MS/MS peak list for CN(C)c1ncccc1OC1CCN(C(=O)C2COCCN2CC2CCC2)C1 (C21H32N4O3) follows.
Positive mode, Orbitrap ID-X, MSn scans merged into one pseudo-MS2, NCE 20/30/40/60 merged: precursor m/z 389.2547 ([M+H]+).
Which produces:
41.0386 124 / 56.0494 31 / 58.0650 143 / 69.0698 201 / 86.0599 343 /
154.1226 999 / 389.2554 201
